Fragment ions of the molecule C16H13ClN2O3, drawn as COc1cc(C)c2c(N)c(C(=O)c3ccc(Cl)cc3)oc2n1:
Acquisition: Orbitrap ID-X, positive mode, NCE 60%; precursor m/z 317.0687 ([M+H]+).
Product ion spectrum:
above 30% of base peak:
138.994 [C7H4ClO+] 177.066 [C9H9N2O2+]
5-30%:
108.044 129.010 134.047 [C7H6N2O+] 139.006 149.070 [C8H9N2O+] 205.061 [C10H9N2O3+]
